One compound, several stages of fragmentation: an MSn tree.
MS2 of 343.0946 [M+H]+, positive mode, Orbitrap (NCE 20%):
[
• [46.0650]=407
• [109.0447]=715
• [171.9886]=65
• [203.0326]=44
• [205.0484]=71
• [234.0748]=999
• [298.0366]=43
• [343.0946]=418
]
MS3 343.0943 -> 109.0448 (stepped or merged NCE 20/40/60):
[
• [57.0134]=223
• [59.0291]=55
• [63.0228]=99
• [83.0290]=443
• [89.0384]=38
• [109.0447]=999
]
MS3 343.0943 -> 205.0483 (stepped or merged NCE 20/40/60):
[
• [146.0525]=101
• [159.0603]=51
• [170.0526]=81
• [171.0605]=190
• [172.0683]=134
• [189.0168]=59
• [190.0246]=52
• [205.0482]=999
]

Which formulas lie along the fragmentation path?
C15H20FN2O2S2+ -(C8H14N2O2S2)-> C7H6F+
1. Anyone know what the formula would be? C15H19FN2O2S2
2. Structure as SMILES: CN(C)C(CNS(=O)(=O)Cc1ccc(F)cc1)c1ccsc1
